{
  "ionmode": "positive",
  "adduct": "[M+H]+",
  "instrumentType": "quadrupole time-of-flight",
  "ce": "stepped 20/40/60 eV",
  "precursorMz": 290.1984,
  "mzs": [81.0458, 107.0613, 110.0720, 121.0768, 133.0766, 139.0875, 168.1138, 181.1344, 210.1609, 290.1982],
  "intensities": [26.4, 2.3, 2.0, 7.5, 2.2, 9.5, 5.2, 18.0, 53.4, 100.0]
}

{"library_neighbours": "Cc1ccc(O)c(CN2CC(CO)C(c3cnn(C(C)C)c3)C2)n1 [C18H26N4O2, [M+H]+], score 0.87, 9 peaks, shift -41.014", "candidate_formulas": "C12H24FN5O2 (-1.0 ppm), C13H28N3O2P (-2.7 ppm), C15H23N5O (+3.0 ppm), C14H28ClN3O (-3.3 ppm), C12H27N5OS (-8.7 ppm); 8 CHNOPSFCl formulas within 10 ppm", "formula": "C15H23N5O", "fragments": "210.1609 C11H20N3O+; 181.1344 C10H17N2O+; 139.0875 C7H11N2O+; 121.0768 C7H9N2+; 81.0458 C4H5N2+", "groups": "alcohol; tertiary amine; pyrrolidine; imidazole; pyrazole", "smiles": "CC(C)n1cc(C2CN(Cc3cnc[nH]3)CC2CO)cn1"}
